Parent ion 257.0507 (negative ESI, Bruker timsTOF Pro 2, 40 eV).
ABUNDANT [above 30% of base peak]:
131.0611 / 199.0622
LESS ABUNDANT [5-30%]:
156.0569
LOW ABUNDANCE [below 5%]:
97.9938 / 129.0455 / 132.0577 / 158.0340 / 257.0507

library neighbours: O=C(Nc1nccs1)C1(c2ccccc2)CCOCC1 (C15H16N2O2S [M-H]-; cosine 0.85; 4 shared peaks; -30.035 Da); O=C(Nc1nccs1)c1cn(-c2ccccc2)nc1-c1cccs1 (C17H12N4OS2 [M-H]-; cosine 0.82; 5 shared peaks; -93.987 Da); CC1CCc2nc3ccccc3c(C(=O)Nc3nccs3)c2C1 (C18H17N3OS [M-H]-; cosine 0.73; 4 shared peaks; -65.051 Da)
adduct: [M-H]-
formula: C12H10N4OS
name: 2-methyl-N-(1,3-thiazol-2-yl)imidazo[1,2-a]pyridine-3-carboxamide
smiles: Cc1nc2ccccn2c1C(=O)Nc1nccs1
